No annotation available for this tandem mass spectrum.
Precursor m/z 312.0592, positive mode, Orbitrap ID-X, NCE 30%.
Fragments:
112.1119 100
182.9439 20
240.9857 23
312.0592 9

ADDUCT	[M+H]+
FRAGMENTS	240.9857 C10H10BrO2+; 182.9439 C7H4BrO+; 112.1119 C7H14N+
FORMULA	C14H18BrNO2
RDBE	6
GROUPS	ester; tertiary amine; benzene ring; pyrrolidine; aryl bromide
SMILES	CC(CN1CCCC1)OC(=O)c1ccc(Br)cc1
